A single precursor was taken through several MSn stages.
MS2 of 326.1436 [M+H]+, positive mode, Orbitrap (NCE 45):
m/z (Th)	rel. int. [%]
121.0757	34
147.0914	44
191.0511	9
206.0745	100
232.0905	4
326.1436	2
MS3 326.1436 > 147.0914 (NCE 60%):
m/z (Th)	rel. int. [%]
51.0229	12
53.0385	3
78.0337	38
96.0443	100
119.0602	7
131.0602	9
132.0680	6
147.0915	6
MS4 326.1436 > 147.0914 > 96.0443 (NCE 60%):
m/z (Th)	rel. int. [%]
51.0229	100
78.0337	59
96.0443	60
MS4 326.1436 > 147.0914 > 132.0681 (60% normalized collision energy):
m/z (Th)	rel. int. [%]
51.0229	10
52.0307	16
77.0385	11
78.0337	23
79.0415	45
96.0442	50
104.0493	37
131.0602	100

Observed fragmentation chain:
C17H20N5S+ -(C8H9N3S)-> C9H11N2+ -(CH3)-> C8H8N2+
Formula	C17H19N5S
Smiles	CCc1cc2c(N3CCN(c4ccccn4)CC3)ncnc2s1
